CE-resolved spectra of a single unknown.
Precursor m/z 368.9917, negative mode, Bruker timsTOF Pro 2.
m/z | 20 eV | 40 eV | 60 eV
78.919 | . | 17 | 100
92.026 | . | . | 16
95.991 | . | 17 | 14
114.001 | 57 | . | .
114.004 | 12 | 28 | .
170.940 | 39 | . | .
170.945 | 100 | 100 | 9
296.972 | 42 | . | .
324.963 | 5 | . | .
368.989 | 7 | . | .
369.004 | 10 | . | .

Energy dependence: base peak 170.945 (C6H4BrO-) at low CE -> 78.919 (Br-) at high CE.
{"adduct": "[M-H]-", "fragments": "170.945 C6H4BrO-; 114.001 C4H4NOS-; 95.991 C4H2NS-; 92.026 C6H4O-; 78.919 Br-", "formula": "C14H15BrN2O3S", "smiles": "c1cc(Br)ccc1OC(C)C(=O)NCc1nc(CO)cs1"}
